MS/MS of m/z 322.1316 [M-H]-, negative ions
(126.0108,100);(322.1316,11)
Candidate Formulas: C11H22ClF4N3O (+0.4 ppm), C9H19ClFN9O (+1.1 ppm), C16H22ClN3O2 (-3.6 ppm); 18 CHNOPSFCl formulas within 5 ppm
Formula: C16H22ClN3O2
Smiles: O=C(NCC1(N2CCOCC2)CCC1)Nc1ccccc1Cl
Instrument: Orbitrap ID-X
Collision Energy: NCE 20%
